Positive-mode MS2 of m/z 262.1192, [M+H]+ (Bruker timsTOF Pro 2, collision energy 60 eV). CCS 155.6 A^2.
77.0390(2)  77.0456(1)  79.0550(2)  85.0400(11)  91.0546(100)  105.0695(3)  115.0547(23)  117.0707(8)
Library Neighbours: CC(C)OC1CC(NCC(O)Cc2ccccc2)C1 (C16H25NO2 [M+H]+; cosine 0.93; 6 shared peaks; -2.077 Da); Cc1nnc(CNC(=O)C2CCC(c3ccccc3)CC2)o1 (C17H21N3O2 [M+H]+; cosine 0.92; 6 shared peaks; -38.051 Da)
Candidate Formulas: C10H16FN3O4 (-2.1 ppm), C13H15N3O3 (+2.2 ppm), C11H17F2N3S (+3.1 ppm), C7H17F2N3O5 (-6.5 ppm); 15 CHNOPSFCl formulas within 10 ppm
Formula: C13H15N3O3
Fragments: 117.0707 C9H9+; 115.0547 C9H7+; 105.0695 C8H9+; 91.0546 C7H7+; 85.0400 C3H5N2O+
Rdbe: 8
Groups: alcohol, urea, benzene ring
Smiles: O=C(Nc1ccon1)NC(CO)Cc1ccccc1
